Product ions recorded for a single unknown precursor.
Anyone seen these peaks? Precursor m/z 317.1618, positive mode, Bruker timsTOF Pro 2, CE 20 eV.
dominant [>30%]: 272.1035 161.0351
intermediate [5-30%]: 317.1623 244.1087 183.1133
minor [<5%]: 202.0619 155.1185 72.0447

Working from [M+H]+: M = 317.1618 - 1.0073 = 316.1545 Da.
Within 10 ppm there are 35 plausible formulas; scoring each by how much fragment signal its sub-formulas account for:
C16H20N4O3 +3.1 ppm, 100%
C13H24ClF3N2O +5.1 ppm, 95%
C11H21ClN8O +5.8 ppm, 100%
C10H21N8O2P +6.4 ppm, 62%
C9H17FN10O2 +8.0 ppm, 63%
Fragment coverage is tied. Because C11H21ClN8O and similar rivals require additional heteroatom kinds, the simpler C16H20N4O3 is chosen (+3.1 ppm; RDBE 9).
Assign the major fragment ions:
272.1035 C14H14N3O3+, loss of dimethylamine or ethylamine (C2H7N)
244.1087 C13H14N3O2+, loss of C3H7NO
161.0351 C8H5N2O2+, loss of C8H16N2O
Result: 4-[3-(4-hydroxyphenyl)-1,2,4-oxadiazol-5-yl]-N,N-dimethylpiperidine-1-carboxamide | C16H20N4O3 | CN(C)C(=O)N1CCC(c2nc(-c3ccc(O)cc3)no2)CC1
